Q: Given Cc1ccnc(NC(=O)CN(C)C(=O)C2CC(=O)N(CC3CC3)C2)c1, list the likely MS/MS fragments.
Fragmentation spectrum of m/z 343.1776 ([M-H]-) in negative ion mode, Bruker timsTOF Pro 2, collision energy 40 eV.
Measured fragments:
• 107.062  100%
• 108.058  3%
• 112.042  4%
• 133.040  2%
• 136.077  3%
• 177.078  8%
• 178.097  81%
• 220.085  33%
• 235.109  3%
• 235.115  2%
Collision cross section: 185.6
